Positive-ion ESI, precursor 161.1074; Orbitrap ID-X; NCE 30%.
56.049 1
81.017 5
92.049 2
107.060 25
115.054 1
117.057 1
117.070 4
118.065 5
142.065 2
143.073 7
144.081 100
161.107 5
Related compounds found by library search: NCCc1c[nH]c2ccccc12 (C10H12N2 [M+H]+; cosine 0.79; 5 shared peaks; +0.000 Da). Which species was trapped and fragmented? [M+H]+. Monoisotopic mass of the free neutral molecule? 160.1000. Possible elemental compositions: C10H12N2 (+0.5 ppm). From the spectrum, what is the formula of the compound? C10H12N2. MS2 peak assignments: 144.081 C10H10N+; 143.073 C10H9N+; 118.065 C8H8N+; 117.070 C9H9+; 107.060 C6H7N2+. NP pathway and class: Alkaloids / Nicotinic acid alkaloids / Pyridine alkaloids. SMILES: C1(c2cccnc2)CC=CCN1. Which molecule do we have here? Anatabine. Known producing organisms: Nicotiana tabacum, Nicotiana alata, among others.
